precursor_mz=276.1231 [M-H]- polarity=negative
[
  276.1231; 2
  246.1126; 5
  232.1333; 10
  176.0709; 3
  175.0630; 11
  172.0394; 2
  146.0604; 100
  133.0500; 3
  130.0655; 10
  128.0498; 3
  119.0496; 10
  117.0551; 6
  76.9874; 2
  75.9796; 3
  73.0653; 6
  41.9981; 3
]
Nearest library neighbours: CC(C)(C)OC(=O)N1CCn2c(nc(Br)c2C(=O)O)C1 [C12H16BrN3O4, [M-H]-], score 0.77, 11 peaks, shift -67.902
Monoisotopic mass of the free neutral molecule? 277.1314
Candidate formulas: C9H20N5O3P (0.0 ppm), C8H16FN7O3 (+1.8 ppm), C6H18F3N7S (+2.6 ppm), C13H21F2NOS (-2.9 ppm), C15H19NO4 (-3.7 ppm); 8 CHNOPSFCl formulas within 5 ppm
What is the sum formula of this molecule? C15H19NO4
Label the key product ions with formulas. 246.1126 C14H16NO3-; 232.1333 C14H18NO2-; 175.0630 C10H9NO2-; 146.0604 C9H8NO-; 130.0655 C9H8N-; 128.0498 C9H6N-; 119.0496 C8H7O-; 73.0653 C4H9O-
List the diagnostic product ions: 41.9981 = cyanate
Tentative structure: CC(C)(C)OC(=O)N1CCc2ccccc2C1C(=O)O
Which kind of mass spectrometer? Orbitrap ID-X
Which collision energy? NCE 15
